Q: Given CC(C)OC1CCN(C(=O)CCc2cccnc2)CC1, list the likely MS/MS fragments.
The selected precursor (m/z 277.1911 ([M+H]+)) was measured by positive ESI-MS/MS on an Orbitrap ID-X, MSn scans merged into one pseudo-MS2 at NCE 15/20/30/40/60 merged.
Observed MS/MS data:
mz,intensity
55.054,5
56.049,8
80.049,4
82.065,4
84.081,20
92.049,2
93.057,3
96.044,2
106.065,27
134.060,37
163.086,4
217.134,33
235.144,12
277.191,100
